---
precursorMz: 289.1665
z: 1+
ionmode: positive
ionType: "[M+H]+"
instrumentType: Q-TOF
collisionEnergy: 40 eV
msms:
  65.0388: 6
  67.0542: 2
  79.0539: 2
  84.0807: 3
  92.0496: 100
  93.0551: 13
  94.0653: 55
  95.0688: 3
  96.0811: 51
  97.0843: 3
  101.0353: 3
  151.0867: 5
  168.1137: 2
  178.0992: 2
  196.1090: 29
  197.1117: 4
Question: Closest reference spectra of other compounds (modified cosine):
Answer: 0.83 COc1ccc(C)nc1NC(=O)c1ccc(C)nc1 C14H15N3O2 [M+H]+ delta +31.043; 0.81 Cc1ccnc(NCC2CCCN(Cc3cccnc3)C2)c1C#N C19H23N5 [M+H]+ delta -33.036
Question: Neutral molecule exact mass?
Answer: 288.1586
Question: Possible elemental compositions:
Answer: C7H22ClFN8O (+1.1 ppm), C15H20N4O2 (+2.1 ppm), C10H20F4N4O (+6.6 ppm); 15 CHNOPSFCl formulas within 10 ppm
Question: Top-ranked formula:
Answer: C15H20N4O2
Question: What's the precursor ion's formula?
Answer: C15H21N4O2+
Question: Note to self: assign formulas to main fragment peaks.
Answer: 196.1090 C9H14N3O2+; 96.0811 C6H10N+; 94.0653 C6H8N+; 92.0496 C6H6N+; 65.0388 C5H5+
Question: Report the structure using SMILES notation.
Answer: O=C1CNC(=O)N1CC1CCCN(Cc2cccnc2)C1
